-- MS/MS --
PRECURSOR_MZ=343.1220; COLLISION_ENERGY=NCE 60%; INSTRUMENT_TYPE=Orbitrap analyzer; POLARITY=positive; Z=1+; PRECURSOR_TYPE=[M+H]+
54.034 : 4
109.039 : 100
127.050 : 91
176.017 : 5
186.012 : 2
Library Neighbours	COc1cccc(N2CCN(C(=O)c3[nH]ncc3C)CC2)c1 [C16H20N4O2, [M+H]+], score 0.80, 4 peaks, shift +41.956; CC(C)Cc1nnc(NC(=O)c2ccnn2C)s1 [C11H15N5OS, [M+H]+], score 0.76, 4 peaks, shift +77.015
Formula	C17H18N4O2S
Fragments	176.017 C9H6NOS+; 109.039 C5H5N2O+
Smiles	CCCOc1ccc(-c2csc(NC(=O)c3ccn(C)n3)n2)cc1
